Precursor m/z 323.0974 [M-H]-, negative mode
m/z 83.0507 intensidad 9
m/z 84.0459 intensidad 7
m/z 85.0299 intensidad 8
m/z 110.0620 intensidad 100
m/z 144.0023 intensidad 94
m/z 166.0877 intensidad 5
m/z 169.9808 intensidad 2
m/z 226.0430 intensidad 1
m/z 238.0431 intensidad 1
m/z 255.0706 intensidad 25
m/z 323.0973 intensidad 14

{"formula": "C16H18ClFN2O2", "groups": "amide; benzene ring; piperidine; aryl fluoride; aryl chloride", "smiles": "Fc1cc(NC(=O)C2CCCN(C(=O)C3CC3)C2)ccc1Cl", "name": "N-(4-chloro-3-fluorophenyl)-1-cyclopropanecarbonylpiperidine-3-carboxamide", "instrument": "Bruker timsTOF Pro 2", "collision_energy": "40 eV", "ccs": "178.5"}
